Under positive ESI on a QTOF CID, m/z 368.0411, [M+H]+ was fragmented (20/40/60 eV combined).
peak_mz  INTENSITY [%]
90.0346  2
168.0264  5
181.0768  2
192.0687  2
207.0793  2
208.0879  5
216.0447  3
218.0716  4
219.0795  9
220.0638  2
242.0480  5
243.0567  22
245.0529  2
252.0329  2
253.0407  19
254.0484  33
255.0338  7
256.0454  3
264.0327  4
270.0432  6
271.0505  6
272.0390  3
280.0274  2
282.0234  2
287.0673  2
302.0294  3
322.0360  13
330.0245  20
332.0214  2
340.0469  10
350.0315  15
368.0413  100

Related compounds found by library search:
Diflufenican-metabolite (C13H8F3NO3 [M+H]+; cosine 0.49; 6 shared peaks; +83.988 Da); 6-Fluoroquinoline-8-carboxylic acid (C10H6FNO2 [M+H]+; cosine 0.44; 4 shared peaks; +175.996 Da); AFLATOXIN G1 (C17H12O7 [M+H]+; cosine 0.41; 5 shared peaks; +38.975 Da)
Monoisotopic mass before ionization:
367.0335
From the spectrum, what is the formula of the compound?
C16H9ClF3N3O2
Major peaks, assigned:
350.0315 C16H8ClF3N3O+, 340.0469 C15H10ClF3N3O+, 330.0245 C16H7ClF2N3O+, 322.0360 C15H8ClF3N3+, 270.0432 C14H9ClN3O+, 254.0484 C14H9ClN3+, 219.0795 C14H9N3+, 208.0879 C13H10N3+
Name:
N-[5-chloro-2-(3-hydroxyquinoxalin-2-yl)phenyl]-2,2,2-trifluoroacetamide
Assigned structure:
O=C(Nc1cc(Cl)ccc1-c1nc2ccccc2nc1O)C(F)(F)F
